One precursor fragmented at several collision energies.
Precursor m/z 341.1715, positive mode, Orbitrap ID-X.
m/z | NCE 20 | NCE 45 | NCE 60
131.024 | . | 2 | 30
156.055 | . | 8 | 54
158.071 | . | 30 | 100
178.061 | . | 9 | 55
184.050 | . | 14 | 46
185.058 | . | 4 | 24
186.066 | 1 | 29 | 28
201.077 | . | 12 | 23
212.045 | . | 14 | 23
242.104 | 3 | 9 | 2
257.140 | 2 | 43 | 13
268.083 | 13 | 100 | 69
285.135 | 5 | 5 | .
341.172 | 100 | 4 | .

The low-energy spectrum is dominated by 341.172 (C17H21N6O2+), the high-energy spectrum by 158.071 (C9H8N3+).
Q: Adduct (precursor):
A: [M+H]+
Q: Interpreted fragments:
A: 268.083 C13H10N5O2+; 257.140 C14H17N4O+; 201.077 C10H9N4O+; 186.066 C10H8N3O+; 184.050 C10H6N3O+; 158.071 C9H8N3+; 156.055 C9H6N3+; 131.024 C7H3N2O+
Q: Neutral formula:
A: C17H20N6O2
Q: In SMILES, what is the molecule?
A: c1(-c2ccnc(-n3ncc(C(=O)NCCCC)c3C)c2)nc(C)no1
Q: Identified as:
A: N-BUTYL-5-METHYL-1-[4-(3-METHYL-1,2,4-OXADIAZOL-5-YL)PYRIDIN-2-YL]-1H-PYRAZOLE-4-CARBOXAMIDE
